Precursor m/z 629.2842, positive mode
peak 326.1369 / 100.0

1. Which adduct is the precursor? [2M+Na]+
2. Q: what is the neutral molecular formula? C17H21NO4
3. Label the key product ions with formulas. 326.1369 C17H21NNaO4+
4. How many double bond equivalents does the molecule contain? 8
5. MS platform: Bruker timsTOF Pro 2
6. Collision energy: 20 eV
7. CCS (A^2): 250.8
